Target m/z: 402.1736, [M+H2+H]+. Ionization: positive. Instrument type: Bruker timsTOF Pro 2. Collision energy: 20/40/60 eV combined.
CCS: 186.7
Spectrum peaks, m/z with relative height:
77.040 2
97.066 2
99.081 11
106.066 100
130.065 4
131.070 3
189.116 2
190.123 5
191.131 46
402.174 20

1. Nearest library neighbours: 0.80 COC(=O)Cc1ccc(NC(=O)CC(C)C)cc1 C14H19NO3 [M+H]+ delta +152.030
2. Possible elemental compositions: C22H25NO4S (+0.6 ppm), C14H29N3O6S2 (+2.2 ppm), C15H22F5N5S (-2.3 ppm); 114 CHNOPSFCl formulas within 10 ppm
3. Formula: C22H25NO4S
4. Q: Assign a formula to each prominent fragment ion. 190.123 C12H16NO+, 130.065 C9H8N+, 106.066 C7H8N+, 99.081 C6H11O+
5. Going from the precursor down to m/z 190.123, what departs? C10H12O3S
6. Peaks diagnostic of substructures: 77.040 = phenyl
7. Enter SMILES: c1ccc(S(=O)(=O)N2CC3(CCOCC3)c3ccccc32)c2c1CC(C)(C)O2
